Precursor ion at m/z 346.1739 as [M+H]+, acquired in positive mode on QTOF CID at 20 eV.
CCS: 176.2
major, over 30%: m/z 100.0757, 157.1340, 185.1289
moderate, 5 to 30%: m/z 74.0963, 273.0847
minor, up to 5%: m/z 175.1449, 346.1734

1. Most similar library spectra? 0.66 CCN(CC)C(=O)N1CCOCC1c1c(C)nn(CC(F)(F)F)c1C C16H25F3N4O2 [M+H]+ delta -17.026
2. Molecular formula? C16H22F3N3O2
3. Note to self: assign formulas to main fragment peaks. 273.0847 C12H12F3N2O2+; 185.1289 C9H17N2O2+; 157.1340 C8H17N2O+; 100.0757 C5H10NO+; 74.0963 C4H12N+
4. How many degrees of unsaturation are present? 6
5. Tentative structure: CCN(CC(=O)Nc1ccccc1C(F)(F)F)C(=O)N(C)C(C)C
6. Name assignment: 2-{ethyl[methyl(propan-2-yl)carbamoyl]amino}-N-[2-(trifluoromethyl)phenyl]acetamide
